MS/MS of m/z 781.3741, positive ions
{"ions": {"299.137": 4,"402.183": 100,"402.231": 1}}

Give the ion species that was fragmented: [2M+Na]+
What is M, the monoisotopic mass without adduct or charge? 379.1930
Deduce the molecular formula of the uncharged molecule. C19H29N3O3S
Formula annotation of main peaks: 299.137 C15H20N2NaO3+
Structural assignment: O=C(NCC1(N2CCSCC2)CCCC1)c1coc(C2CCOCC2)n1
Instrument: Bruker timsTOF Pro 2
CE: stepped 20/40/60 eV
Collision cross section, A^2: 289.1
